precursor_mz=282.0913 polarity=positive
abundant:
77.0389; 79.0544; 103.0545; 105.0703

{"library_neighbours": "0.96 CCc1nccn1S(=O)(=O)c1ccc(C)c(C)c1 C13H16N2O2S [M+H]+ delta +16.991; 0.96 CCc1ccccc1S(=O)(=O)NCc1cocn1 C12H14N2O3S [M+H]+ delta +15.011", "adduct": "[M+H]+", "candidate_formulas": "C12H12F5NO (+0.4 ppm), C12H15N3O3S (+2.2 ppm), C13H8FN7 (+5.3 ppm), C8H15N3O8 (-6.7 ppm); 32 CHNOPSFCl formulas within 10 ppm", "formula": "C12H15N3O3S", "fragments": "105.0703 C8H9+; 103.0545 C8H7+; 77.0389 C6H5+", "groups": "sulfonamide; benzene ring", "smiles": "CCc1nnc(NS(=O)(=O)c2ccc(C)cc2C)o1", "name": "N-(5-ethyl-1,3,4-oxadiazol-2-yl)-2,4-dimethylbenzene-1-sulfonamide", "instrument": "Bruker timsTOF Pro 2", "collision_energy": "60 eV", "ccs": "161.7"}
